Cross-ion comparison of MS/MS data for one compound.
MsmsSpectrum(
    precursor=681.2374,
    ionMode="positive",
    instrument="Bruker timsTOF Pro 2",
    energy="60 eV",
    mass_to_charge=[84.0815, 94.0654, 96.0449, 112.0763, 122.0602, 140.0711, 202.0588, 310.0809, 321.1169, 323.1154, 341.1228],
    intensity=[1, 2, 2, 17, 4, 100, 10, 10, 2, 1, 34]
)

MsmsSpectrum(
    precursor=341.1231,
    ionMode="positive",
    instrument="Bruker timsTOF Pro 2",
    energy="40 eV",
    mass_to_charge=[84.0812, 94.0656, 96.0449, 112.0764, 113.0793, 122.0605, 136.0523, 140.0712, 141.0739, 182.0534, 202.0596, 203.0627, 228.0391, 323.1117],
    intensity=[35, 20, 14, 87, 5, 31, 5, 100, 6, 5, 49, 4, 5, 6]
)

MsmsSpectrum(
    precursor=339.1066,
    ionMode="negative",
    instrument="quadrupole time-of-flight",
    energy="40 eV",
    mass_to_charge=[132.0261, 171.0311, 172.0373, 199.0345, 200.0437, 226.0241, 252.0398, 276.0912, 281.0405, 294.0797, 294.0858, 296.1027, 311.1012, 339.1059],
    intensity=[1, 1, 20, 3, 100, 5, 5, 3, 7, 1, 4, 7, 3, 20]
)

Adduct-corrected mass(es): 340.1151 from 681.2374 as [2M+H]+, 340.1158 from 341.1231 as [M+H]+, 340.1139 from 339.1066 as [M-H]-.
Q: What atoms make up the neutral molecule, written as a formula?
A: C15H15F3N4O2
Q: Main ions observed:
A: from the [M+H]+ precursor, 202.0596 C8H7F3N3+; 140.0712 C7H10NO2+; 122.0605 C7H8NO+; 112.0764 C6H10NO+; 84.0812 C5H10N+
Q: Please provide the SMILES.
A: FC(F)(F)c1cc(NC(=O)C2CCN(C)C(=O)C2)cc2[nH]ncc12
Q: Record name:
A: 1-methyl-2-oxo-N-[4-(trifluoromethyl)-1H-indazol-6-yl]piperidine-4-carboxamide
